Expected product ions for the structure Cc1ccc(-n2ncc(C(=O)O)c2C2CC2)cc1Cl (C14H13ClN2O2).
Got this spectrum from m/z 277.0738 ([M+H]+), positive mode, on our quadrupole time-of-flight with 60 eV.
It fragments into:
| m/z | rel. int. | ion |
|---|---|---|
| 77.0387 | 36 | C6H5+ |
| 89.0388 | 100 | C7H5+ |
| 98.9999 | 47 |  |
| 115.0541 | 34 |  |
| 125.0160 | 92 | C7H6Cl+ |
| 128.0622 | 37 |  |
| 130.0656 | 70 |  |
| 142.0663 | 27 |  |
| 144.0809 | 33 |  |
| 154.0658 | 65 |  |
| 156.0803 | 36 |  |
| 167.0707 | 24 |  |
| 169.0758 | 34 | C11H9N2+ |
| 170.0958 | 29 |  |
| 181.0772 | 51 |  |
| 182.0837 | 32 | C12H10N2+ |
| 195.0919 | 36 | C13H11N2+ |
CCS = 163.0
